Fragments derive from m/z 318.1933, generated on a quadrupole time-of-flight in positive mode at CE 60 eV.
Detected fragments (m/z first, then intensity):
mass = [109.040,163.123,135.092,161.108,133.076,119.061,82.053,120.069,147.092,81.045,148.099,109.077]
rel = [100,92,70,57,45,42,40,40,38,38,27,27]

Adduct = [M+H]+
Neutral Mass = 317.1852
Precursor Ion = C16H24N5O2+
Fragments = 163.123 C10H15N2+, 161.108 C10H13N2+, 135.092 C8H11N2+, 133.076 C8H9N2+, 109.040 C5H5N2O+
Formula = C16H23N5O2
Rdbe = 8
Groups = amide, imidazole, pyrazole
Smiles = CCn1ccnc1C(NC(=O)c1cnn(C)c1)C1CCOCC1
